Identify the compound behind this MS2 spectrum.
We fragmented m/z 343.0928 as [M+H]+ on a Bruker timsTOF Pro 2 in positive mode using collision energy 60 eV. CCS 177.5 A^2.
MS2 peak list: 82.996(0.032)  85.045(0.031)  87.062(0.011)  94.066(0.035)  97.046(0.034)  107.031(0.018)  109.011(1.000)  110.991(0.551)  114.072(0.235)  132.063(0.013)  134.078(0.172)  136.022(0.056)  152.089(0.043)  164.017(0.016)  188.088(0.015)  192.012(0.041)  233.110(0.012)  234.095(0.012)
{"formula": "C15H16F2N2O3S", "groups": "amide, alcohol, piperidine, thiophene", "smiles": "O=C(Cc1coc(-c2cccs2)n1)N1CCC(O)(C(F)F)CC1"}
